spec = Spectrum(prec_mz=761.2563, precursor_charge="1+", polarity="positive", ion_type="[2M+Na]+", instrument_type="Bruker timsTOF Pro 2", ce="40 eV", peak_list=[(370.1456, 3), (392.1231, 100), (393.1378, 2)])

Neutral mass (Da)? 369.1325
What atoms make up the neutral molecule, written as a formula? C19H19N3O5
What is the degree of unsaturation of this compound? 12
